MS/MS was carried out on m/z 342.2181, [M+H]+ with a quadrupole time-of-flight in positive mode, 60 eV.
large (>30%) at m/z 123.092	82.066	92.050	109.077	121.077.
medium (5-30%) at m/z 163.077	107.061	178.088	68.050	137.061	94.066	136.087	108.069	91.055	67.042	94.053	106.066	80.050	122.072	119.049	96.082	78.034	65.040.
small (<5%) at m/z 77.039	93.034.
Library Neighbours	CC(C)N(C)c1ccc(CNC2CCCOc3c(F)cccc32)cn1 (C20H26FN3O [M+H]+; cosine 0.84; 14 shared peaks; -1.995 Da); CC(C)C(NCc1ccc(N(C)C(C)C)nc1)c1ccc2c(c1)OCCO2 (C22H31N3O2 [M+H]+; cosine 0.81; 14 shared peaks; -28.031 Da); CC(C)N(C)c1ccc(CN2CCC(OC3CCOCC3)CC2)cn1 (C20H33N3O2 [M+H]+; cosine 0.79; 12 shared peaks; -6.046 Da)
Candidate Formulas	C20H27N3O2 (+1.5 ppm), C10H28FN9OS (-3.9 ppm), C14H29F2N3O4 (-5.2 ppm); 29 CHNOPSFCl formulas within 10 ppm
Formula	C20H27N3O2
Fragments	163.077 C10H11O2+; 123.092 C7H11N2+; 121.077 C7H9N2+; 109.077 C6H9N2+; 92.050 C6H6N+
Diagnostic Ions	91.055 = benzyl/tropylium
Name	5-({[1-(2,3-dihydro-1,4-benzodioxin-6-yl)ethyl]amino}methyl)-N-methyl-N-(propan-2-yl)pyridin-2-amine
Smiles	c12cc(C(C)NCc3ccc(N(C)C(C)C)nc3)ccc1OCCO2
